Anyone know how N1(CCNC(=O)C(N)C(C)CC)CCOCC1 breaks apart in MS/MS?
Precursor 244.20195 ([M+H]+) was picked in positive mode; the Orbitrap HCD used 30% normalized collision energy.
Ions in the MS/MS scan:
large [30-100%] at m/z 86.09612 [C5H12N+]; 157.13348 [C8H17N2O+].
medium [5-30%] at m/z 72.04409 [C3H6NO+]; 114.09116 [C6H12NO+]; 131.11780 [C6H15N2O+]; 244.20273 [C12H26N3O2+].
